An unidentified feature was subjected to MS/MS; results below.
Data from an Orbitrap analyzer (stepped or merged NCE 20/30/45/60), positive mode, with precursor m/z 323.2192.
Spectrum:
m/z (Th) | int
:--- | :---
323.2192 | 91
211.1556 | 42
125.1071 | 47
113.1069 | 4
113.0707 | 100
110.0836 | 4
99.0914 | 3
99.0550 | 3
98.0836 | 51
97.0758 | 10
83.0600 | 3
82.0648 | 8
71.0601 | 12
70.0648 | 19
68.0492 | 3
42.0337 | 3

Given [M+H]+, one obtains M = 323.2192 - 1.0073 = 322.2119 Da.
Candidates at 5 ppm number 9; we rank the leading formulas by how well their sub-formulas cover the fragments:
C15H26N6O2 +0.6 ppm, 100%
C12H27FN6O3 -2.9 ppm, 87%
C13H31N4O3P -4.5 ppm, 87%
C10H27ClN10 +3.3 ppm, 53%
Assigned: C15H26N6O2; ppm error +0.6; rings + double bonds 6.
Fragment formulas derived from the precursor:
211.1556 C10H19N4O+, loss of C5H8N2O
125.1071 C7H13N2+, loss of C8H14N4O2
113.0707 C5H9N2O+, loss of C10H18N4O
98.0836 C5H10N2+, loss of C10H17N4O2
70.0648 C4H8N+, loss of C11H19N5O2
Structural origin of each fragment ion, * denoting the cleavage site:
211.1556 *CN1CCN(CCN2CCNC2=O)CC1
125.1071 *CCN1CCN(C*)CC1
113.0707 *CCN1CCNC1=O
Record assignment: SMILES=CC(C)c1nc(CN2CCN(CCN3CCNC3=O)CC2)no1; formula=C15H26N6O2
